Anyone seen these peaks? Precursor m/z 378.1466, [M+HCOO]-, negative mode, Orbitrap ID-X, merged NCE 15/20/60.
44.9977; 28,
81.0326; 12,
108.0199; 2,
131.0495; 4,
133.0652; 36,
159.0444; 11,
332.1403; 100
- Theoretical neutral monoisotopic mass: 333.1477
- Formula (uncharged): C20H19N3O2
- Structure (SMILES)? c1nn(Cc2ccccc2)cc1NC(=O)C1CCOc2ccccc21
